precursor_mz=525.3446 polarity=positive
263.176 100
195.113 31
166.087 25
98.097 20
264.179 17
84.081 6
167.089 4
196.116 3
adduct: [2M+H]+
neutral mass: 262.1681
formula: C15H22N2O2
precursor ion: C30H45N4O4+
fragments: 263.176 C15H23N2O2+, 195.113 C10H15N2O2+, 166.087 C9H12NO2+
smiles: O=C(C1CC(=O)N(C2CCCC2)C1)N1CC2(CC2)C1
instrument: Bruker timsTOF Pro 2
collision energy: 40 eV
ccs: 236.7
